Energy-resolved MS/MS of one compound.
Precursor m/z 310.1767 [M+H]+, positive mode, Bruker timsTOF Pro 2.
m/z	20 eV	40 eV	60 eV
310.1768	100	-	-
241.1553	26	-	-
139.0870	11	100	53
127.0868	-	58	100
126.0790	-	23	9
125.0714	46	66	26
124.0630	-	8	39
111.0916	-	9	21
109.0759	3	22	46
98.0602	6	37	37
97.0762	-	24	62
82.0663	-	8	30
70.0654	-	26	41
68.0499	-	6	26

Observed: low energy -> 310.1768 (C15H24N3O4+) base peak; high energy -> 127.0868 (C6H11N2O+) base peak.
1. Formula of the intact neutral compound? C15H23N3O4
2. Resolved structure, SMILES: c1(C)nn(C)c(C)c1OCC(=O)N(CC(C)C(=O)O)C1CC1
